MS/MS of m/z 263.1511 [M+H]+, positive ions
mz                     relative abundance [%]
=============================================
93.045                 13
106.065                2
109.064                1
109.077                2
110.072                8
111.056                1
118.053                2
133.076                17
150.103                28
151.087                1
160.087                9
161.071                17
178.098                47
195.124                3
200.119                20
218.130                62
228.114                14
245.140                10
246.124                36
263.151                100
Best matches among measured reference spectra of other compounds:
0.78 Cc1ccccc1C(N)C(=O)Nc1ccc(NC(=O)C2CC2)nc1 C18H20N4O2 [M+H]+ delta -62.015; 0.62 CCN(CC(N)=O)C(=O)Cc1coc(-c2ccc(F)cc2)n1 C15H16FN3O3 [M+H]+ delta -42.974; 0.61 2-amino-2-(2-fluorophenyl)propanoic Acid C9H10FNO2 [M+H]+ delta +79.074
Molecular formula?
C13H18N4O2
Annotated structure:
CC(C)(N)C(=O)Nc1ccc(NC(=O)C2CC2)nc1
Instrument:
Bruker timsTOF Pro 2
Collision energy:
20/40/60 eV combined
CCS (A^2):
166.2
